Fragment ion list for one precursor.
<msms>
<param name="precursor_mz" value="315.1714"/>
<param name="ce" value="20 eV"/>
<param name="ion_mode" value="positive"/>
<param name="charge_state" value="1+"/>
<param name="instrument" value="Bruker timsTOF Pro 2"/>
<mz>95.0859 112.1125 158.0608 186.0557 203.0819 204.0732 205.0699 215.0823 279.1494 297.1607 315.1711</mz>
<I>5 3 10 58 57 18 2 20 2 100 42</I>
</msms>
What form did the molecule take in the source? [M+H]+. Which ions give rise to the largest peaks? 297.1607 C18H21N2O2+; 215.0823 C12H11N2O2+; 203.0819 C11H11N2O2+; 186.0557 C11H8NO2+; 158.0608 C10H8NO+. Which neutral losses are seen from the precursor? H2O (water) to 297.1607. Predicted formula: C18H22N2O3. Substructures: amide; alcohol; methoxy; benzene ring; pyridine. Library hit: N-[(2-hydroxycyclohexyl)methyl]-1-methoxyisoquinoline-3-carboxamide. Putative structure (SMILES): COc1nc(C(=O)NCC2CCCCC2O)cc2ccccc12.
